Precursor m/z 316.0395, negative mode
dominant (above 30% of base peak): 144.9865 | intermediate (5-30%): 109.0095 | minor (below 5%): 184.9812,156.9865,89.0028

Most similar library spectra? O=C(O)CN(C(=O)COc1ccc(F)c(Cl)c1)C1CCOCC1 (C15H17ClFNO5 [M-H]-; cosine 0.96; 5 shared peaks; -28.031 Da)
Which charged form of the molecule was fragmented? [M-H]-
Empirical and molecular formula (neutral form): C13H13ClFNO5
Fragment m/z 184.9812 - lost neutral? C5H9NO3
Number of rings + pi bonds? 7
Propose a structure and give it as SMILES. c1c(F)ccc(OCC(=O)N2CCOCC2C(=O)O)c1Cl
Instrument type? Bruker timsTOF Pro 2
Collision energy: 40 eV
Collision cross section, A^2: 168.6
